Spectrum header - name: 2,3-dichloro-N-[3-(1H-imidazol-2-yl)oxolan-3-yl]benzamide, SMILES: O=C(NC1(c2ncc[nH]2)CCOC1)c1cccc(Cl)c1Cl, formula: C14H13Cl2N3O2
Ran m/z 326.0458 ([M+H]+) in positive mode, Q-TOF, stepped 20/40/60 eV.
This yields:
TALL (above 30% of base peak): [109.077 [C6H9N2+] 137.072 [C7H9N2O+] 172.956 [C7H3Cl2O+] 326.046 [C14H14Cl2N3O2+]]
MEDIUM (5-30%): [81.046 [C4H5N2+] 95.061 [C5H7N2+] 107.061 [C6H7N2+] 108.069 [C6H8N2+] 109.040 [C5H5N2O+] 119.061 [C7H7N2+] 144.961 [C6H3Cl2+] 189.983 [C7H6Cl2NO+]]
CCS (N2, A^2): 169.9
